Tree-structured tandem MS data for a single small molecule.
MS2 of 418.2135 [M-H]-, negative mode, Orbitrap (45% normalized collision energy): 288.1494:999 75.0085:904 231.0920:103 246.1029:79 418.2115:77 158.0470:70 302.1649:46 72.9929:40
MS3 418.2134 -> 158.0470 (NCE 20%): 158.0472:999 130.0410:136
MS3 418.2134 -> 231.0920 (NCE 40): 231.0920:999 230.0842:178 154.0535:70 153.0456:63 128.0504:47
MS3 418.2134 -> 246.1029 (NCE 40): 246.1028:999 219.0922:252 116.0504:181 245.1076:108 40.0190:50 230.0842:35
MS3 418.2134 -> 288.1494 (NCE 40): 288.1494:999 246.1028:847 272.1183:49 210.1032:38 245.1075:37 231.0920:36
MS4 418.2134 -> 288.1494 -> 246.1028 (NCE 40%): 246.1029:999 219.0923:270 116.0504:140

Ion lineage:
C25H28N3O3- -(C9H17NO3)-> C16H11N2-
C25H28N3O3- -(C9H16O3)-> C16H12N3-
C25H28N3O3- -(C6H10O3)-> C19H18N3- -(C3H6)-> C16H12N3-
formula: C25H29N3O3
class: Organic nitrogen compounds > Organonitrogen compounds > Amines
smiles: CC(C)N(CCCCOCC(=O)O)c1cnc(-c2ccccc2)c(-c2ccccc2)n1
